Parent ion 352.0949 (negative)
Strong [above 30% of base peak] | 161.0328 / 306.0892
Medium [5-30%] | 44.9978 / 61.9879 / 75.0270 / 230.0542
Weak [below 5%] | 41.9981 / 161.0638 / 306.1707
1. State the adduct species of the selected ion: [M+HCOO]-
2. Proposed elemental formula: C12H16F3N3OS
3. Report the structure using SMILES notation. CC(C)SCCNC(=O)Nc1cc(C(F)(F)F)ccn1
4. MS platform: Orbitrap ID-X
5. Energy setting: 20% (normalized)
